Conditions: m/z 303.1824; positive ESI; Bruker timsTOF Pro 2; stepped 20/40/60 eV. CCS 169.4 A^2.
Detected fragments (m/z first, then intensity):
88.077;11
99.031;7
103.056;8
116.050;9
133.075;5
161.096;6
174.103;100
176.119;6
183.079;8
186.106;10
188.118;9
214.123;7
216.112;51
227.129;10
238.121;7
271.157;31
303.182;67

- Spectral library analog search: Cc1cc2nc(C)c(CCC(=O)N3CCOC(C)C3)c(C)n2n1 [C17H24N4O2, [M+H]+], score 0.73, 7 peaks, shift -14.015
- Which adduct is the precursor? [M+H-CH3OH]+
- Mass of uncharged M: 334.2005
- Formulas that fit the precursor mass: C17H26N4O3 (+2.5 ppm), C14H30N4O3S (-7.6 ppm), C15H25F3N4O (+9.9 ppm); 20 CHNOPSFCl formulas within 10 ppm
- Molecular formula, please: C17H26N4O3
- Deduced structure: COC(OC)C(C)NC(=O)CCc1c(C)nc2cc(C)nn2c1C
